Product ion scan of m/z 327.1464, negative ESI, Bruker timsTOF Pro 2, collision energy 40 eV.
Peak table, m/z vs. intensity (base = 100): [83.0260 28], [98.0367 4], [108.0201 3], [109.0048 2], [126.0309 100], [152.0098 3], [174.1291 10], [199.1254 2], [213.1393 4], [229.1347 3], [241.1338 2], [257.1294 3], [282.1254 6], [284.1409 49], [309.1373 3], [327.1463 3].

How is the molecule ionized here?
[M-H]-
Formula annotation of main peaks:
284.1409 C16H18N3O2-; 282.1254 C16H16N3O2-; 174.1291 C12H16N-; 126.0309 C4H4N3O2-; 83.0260 C3H3N2O-
What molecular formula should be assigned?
C17H20N4O3
From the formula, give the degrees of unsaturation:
10
Annotation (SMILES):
c1ccc(NC(=O)c2[nH]c(=O)[nH]c(=O)c2N)cc1C1CCCCC1
